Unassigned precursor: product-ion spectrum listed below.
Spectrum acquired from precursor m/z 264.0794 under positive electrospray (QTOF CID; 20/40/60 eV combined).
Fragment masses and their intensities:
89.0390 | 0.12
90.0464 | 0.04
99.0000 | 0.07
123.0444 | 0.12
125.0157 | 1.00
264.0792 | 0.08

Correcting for [M+H]+, the parent compound comes out at 264.0794 - 1.0073 = 263.0721 Da.
How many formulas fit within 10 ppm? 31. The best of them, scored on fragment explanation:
C7H14ClN7S +0.5 ppm, 100%
C9H11F2N3O4 +1.4 ppm, 100%
C12H13N3O2S -2.8 ppm, 100%
C14H14ClNO2 +3.1 ppm, 100%
C8H9N9S +7.5 ppm, 100%
No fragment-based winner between C14H14ClNO2 and C8H9N9S; C14H14ClNO2 is assigned (+3.1 ppm, RDBE 8).
Identify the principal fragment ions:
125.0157 C7H6Cl+, loss of C7H9NO2; chlorobenzyl
123.0444 C7H7O2+, loss of C7H8ClN
90.0464 C7H6+, loss of C7H9ClNO2
89.0390 C7H5+, loss of C7H10ClNO2
Fragment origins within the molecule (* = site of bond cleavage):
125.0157 *Cc1ccc(Cl)cc1
123.0444 *C(=O)c1oc(C)cc1C
90.0464 *Cc1ccc(*)cc1
89.0390 *Cc1ccc(*)cc1
Assigned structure Cc1cc(C)c(C(=O)NCc2ccc(Cl)cc2)o1; molecular formula C14H14ClNO2.
